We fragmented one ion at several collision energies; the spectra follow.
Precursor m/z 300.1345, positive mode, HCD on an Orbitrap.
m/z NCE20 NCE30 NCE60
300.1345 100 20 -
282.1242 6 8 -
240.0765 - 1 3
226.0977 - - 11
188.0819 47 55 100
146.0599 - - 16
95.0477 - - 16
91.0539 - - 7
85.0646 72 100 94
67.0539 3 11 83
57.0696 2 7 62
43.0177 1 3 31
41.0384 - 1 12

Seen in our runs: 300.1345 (C16H18N3O3+) tops the low-energy scan, 188.0819 (C10H10N3O+) tops the high-energy scan.
Ion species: [M+H]+
What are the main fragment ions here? 226.0977 C13H12N3O+, 188.0819 C10H10N3O+, 95.0477 C4H5N3+, 85.0646 C5H9O+, 67.0539 C5H7+, 57.0696 C4H9+, 43.0177 C2H3O+, 41.0384 C3H5+
What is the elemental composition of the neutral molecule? C16H17N3O3
Compound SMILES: O=C(Nc1ncc(Oc2ccccc2)cn1)C1CCCCO1
